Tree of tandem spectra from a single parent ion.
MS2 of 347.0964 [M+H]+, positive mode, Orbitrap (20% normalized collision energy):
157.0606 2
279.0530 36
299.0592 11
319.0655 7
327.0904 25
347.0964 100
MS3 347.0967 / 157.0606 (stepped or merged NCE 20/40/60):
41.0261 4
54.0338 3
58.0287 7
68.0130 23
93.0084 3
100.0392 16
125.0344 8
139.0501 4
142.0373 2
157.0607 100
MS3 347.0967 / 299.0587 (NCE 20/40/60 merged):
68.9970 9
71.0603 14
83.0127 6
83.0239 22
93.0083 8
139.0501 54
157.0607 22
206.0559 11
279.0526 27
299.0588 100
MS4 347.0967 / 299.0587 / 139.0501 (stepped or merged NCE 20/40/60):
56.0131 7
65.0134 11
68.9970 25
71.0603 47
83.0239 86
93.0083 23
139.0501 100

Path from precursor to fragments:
C13H14F3N4O4+, minus C2H5F gives C11H9F2N4O4+, minus C5H2F2N2O2 gives C6H7N2O2+
Formula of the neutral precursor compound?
C13H13F3N4O4
Identify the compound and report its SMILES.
CCOC(=O)c1cnn(-c2nc(OC)cc(OC)n2)c1C(F)(F)F
